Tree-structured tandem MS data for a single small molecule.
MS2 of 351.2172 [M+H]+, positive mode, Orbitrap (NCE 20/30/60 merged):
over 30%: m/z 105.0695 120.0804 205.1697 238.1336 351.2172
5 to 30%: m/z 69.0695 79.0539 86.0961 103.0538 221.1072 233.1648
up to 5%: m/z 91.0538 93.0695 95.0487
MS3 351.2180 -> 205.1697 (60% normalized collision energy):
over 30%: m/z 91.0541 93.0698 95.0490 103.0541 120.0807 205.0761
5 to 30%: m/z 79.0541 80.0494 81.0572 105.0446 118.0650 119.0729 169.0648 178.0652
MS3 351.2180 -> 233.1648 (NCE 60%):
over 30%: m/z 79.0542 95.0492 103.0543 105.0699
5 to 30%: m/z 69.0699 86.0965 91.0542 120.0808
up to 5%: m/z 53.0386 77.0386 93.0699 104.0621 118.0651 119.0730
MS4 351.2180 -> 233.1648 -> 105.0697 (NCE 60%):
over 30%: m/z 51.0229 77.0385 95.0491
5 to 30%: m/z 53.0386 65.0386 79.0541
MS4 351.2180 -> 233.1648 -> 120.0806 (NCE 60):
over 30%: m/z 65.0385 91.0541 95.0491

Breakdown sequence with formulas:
C21H27N4O+ -(C8H6N2O)-> C13H21N2+
C21H27N4O+ -(C7H6N2)-> C14H21N2O+ -(C6H12N2O)-> C8H9+
C21H27N4O+ -(C7H6N2)-> C14H21N2O+ -(C6H11NO)-> C8H10N+
formula	C21H26N4O
smiles	CC(C)(C)C(N)C(=O)NCc1cccc(Cn2cnc3ccccc32)c1
